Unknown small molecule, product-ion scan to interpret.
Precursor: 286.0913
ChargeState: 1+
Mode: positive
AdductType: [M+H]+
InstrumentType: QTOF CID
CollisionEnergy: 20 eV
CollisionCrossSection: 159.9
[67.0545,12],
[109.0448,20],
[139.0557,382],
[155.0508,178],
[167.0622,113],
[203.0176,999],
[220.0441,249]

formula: C13H16FNO3S
groups: methoxy, sulfonamide, benzene ring, aryl fluoride
smiles: COc1ccc(S(=O)(=O)NC2CC=CC2)c(C)c1F
